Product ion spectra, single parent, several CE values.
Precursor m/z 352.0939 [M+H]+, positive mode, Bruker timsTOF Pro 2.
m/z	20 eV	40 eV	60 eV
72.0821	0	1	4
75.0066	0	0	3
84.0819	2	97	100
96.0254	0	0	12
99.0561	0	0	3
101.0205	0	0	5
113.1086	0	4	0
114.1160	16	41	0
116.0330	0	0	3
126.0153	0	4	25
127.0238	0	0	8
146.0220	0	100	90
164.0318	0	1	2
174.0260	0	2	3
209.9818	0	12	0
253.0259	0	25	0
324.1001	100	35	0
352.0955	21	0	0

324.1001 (C12H17F3N3O2S+) rules the low-energy spectrum, and 84.0819 (C5H10N+) rules the high-energy one.
Q: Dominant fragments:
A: 324.1001 C12H17F3N3O2S+, 253.0259 C8H8F3N2O2S+, 146.0220 C6H3F3N+, 126.0153 C6H2F2N+, 114.1160 C6H14N2+, 84.0819 C5H10N+
Q: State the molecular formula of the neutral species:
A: C13H16F3N3O3S
Q: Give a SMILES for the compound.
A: CC(C)C1C(=O)NCCN1S(=O)(=O)c1ccc(C(F)(F)F)nc1
